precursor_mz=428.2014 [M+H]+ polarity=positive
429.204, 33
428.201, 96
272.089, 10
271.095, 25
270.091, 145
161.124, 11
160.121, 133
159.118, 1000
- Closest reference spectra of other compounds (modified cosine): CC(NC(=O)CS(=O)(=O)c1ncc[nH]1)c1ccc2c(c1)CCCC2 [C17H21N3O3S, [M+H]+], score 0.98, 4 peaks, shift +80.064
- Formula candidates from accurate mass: C18H24F3N7O2 (-0.5 ppm), C23H29N3O3S (+2.7 ppm), C23H26FN3O4 (+7.9 ppm); 121 CHNOPSFCl formulas within 10 ppm
- Based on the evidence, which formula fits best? C23H29N3O3S
- Precursor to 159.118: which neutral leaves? C11H15N3O3S
- functional_groups: amide, sulfonamide, benzene ring, pyridine, piperidine
- Identify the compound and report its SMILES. O=S(=O)(c1cccnc1)N1CCC(C(=O)NC(C)c2ccc3c(c2)CCCC3)CC1
- Can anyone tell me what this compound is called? 1-(pyridine-3-sulfonyl)-N-[1-(5,6,7,8-tetrahydronaphthalen-2-yl)ethyl]piperidine-4-carboxamide
- Which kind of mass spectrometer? Bruker timsTOF Pro 2
- Energy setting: 20 eV
- Collision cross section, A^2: 192.6
